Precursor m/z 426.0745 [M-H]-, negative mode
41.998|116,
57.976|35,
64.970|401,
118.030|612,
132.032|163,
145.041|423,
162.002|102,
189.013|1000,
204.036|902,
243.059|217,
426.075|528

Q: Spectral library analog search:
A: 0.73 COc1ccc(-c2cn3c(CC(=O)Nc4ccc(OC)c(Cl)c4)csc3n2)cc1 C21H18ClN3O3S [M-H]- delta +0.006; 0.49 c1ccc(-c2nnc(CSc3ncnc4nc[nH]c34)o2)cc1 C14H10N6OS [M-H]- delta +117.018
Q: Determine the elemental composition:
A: C21H15F2N3O3S
Q: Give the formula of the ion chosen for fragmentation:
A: C21H14F2N3O3S-
Q: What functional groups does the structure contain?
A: sulfonamide, benzene ring, aryl fluoride
Q: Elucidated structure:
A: c1(F)ccc(-c2noc(-c3ccccc3S(=O)(=O)NCc3ccc(F)cc3)n2)cc1
Q: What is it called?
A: 2-[3-(4-FLUOROPHENYL)-1,2,4-OXADIAZOL-5-YL]-N-[(4-FLUOROPHENYL)METHYL]BENZENE-1-SULFONAMIDE
Q: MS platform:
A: Orbitrap ID-X, MSn scans merged into one pseudo-MS2
Q: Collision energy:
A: NCE 20/30/40/60 merged
